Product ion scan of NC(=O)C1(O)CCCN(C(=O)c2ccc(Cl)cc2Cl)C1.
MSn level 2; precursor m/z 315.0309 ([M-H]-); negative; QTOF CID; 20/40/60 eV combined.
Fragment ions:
# +++ (> 30 %)
251.9983	315.0301
# ++ (5–30 %)
234.0316	279.0534
# + (≤ 5 %)
190.0178	191.0176	233.0454	236.0466	243.0334	251.0567	269.0276	270.0122
Collision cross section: 178.4
